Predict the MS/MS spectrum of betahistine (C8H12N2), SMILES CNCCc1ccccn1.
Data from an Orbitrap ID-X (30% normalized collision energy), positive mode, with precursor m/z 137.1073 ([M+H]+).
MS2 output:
Dominant (> 30 %): 44.049 [C2H6N+] / 94.065 [C6H8N+] | Intermediate (5–30 %): 106.065 [C7H8N+] | Minor (≤ 5 %): 137.107 [C8H13N2+]
